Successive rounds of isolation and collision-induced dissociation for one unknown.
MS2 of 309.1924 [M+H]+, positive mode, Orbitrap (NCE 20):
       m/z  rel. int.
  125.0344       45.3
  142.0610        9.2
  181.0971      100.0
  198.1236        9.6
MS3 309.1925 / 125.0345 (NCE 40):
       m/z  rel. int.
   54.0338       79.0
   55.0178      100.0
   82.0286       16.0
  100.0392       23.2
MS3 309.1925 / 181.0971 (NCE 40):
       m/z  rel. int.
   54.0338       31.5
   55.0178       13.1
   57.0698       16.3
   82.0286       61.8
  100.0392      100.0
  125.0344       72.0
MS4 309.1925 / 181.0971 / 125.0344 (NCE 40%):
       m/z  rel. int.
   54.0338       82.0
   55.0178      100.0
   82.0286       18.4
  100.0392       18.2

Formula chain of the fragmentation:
C15H25N4O3+, minus C10H20N2O gives C5H5N2O2+
C15H25N4O3+, minus C6H12N2O gives C9H13N2O2+, minus C4H8 gives C5H5N2O2+
Formula: C15H24N4O3
Smiles: CC(C)(C)n1cc(CNC(=O)NCC2CCC2)c(=O)[nH]c1=O
